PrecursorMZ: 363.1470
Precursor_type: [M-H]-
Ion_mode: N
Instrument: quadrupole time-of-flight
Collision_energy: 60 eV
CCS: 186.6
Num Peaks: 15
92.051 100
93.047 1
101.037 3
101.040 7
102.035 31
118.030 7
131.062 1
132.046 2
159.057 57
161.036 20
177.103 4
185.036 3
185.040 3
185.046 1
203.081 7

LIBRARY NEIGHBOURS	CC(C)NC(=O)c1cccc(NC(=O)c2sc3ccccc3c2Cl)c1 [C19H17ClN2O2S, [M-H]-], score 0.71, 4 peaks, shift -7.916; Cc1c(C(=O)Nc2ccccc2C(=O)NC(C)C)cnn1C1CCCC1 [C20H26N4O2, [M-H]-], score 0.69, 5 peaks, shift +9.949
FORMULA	C20H20N4O3
PRECURSOR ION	C20H19N4O3-
RDBE	13
GROUPS	amide, benzene ring
SMILES	CCCNC(=O)c1ccccc1NC(=O)Cc1n[nH]c(=O)c2ccccc12
